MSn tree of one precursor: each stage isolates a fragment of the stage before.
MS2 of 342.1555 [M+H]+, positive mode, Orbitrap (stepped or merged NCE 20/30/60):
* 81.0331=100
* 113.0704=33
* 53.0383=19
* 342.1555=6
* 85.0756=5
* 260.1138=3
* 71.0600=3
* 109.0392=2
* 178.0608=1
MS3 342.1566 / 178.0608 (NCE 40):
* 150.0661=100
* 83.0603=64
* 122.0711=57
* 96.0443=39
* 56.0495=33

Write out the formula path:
C17H20N5O3+, minus C9H12N2O gives C8H8N3O2+
Question: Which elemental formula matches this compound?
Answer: C17H19N5O3
Question: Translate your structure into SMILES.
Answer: Cn1ccc(-c2cc(C(=O)N3CCN(Cc4ccco4)CC3)no2)n1
